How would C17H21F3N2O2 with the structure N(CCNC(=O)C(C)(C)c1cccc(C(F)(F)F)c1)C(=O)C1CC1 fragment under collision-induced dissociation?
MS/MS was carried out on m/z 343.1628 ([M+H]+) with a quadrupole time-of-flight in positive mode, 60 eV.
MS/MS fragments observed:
ion at 69.0330, 5 (C4H5O+) | ion at 109.0449, 11 (C7H6F+) | ion at 112.0760, 7 (C6H10NO+) | ion at 159.0421, 100 | ion at 187.0735, 8 (C10H10F3+)
CCS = 183.9
